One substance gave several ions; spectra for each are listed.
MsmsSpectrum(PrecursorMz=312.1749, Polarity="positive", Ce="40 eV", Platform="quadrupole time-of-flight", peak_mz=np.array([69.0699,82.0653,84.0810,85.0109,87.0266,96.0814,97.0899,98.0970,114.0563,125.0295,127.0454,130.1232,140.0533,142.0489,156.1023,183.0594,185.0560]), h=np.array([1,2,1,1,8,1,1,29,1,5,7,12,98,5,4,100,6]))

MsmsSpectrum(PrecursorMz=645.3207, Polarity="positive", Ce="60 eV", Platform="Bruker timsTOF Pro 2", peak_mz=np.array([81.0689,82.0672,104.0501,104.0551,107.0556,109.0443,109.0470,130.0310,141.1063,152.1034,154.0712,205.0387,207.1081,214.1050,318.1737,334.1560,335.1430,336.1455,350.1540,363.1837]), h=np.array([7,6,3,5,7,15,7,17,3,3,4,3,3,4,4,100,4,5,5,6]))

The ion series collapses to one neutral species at 311.1676 from 312.1749 as [M+H]+; 311.1657 from 645.3207 as [2M+Na]+.
1. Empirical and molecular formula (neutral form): C15H25N3O2S
2. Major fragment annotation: from the [2M+Na]+ precursor, 334.1560 C15H25N3NaO2S+, 81.0689 C6H9+
3. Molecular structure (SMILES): CCc1cnc(CCNC(=O)N2CCC(C)C(OC)C2)s1
4. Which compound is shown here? N-[2-(5-ethyl-1,3-thiazol-2-yl)ethyl]-3-methoxy-4-methylpiperidine-1-carboxamide
